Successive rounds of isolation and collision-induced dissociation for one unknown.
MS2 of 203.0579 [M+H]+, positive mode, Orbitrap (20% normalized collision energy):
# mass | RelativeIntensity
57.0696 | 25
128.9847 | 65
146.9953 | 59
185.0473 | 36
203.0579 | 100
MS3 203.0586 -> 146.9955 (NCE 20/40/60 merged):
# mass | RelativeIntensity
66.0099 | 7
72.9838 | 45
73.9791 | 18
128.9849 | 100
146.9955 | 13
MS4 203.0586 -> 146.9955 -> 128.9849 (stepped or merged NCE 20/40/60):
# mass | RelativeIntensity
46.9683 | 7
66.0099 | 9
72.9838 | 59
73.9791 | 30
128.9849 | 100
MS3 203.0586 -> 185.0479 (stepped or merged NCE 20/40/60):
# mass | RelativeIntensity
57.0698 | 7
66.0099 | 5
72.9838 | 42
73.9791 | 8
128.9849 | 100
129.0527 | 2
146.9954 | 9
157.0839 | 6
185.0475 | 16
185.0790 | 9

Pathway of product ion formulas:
C8H12ClN2O2+ -(C4H8)-> C4H4ClN2O2+ -(H2O)-> C4H2ClN2O+
C8H12ClN2O2+ -(H2O)-> C8H10ClN2O+
State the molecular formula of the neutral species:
C8H11ClN2O2
Output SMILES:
CCC(C)n1cc(Cl)c(C(=O)O)n1
